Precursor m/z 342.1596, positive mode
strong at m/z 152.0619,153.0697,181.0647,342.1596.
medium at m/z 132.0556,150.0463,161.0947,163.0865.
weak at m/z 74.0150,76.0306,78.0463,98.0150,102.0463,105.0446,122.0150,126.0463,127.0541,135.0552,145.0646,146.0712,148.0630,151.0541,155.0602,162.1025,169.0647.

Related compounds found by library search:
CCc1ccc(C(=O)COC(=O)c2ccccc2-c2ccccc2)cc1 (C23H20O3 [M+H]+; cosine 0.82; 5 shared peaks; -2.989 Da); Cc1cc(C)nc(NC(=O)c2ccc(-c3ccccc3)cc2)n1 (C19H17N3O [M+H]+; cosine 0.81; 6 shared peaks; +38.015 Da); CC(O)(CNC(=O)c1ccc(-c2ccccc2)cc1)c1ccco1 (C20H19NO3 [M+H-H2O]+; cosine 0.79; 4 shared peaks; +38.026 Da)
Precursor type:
[M+H]+
Monoisotopic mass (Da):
341.1528
Candidate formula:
C22H19N3O
Main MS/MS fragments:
181.0647 C13H9O+, 161.0947 C9H11N3+, 153.0697 C12H9+, 152.0619 C12H8+, 132.0556 C7H6N3+
Loss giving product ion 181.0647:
C9H11N3
Exam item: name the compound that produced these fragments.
N-(1-ethylbenzimidazol-5-yl)-2-phenylbenzamide
Annotated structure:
c1cccc(C(=O)Nc2ccc3c(c2)ncn3CC)c1-c1ccccc1
Which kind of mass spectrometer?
Orbitrap ID-X, MSn scans merged into one pseudo-MS2
CE:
merged NCE 20/40/60
